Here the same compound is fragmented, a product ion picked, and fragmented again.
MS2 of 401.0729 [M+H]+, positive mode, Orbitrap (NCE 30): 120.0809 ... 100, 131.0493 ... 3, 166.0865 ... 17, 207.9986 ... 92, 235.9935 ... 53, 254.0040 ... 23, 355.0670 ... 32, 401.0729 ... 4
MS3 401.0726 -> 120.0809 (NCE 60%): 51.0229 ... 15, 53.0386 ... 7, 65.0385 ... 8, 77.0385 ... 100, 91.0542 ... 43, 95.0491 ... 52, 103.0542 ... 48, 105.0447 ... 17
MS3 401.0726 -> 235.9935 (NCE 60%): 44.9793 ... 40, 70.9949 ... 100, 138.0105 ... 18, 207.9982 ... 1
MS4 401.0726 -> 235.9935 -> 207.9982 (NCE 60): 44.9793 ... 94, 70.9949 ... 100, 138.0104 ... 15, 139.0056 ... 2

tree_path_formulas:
C20H18ClN2O3S+ -(C12H8ClNO3S)-> C8H10N+
C20H18ClN2O3S+ -(C9H11NO2)-> C11H7ClNOS+ -(CO)-> C10H7ClNS+
- Which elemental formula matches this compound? C20H17ClN2O3S
- Any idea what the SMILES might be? O=C(Cc1csc(-c2ccc(Cl)cc2)n1)NC(Cc1ccccc1)C(=O)O
